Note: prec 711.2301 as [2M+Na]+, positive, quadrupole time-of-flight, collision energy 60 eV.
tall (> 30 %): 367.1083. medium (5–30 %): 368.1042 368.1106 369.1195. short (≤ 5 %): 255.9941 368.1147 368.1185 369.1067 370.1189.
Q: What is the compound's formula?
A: C15H21FN2O4S
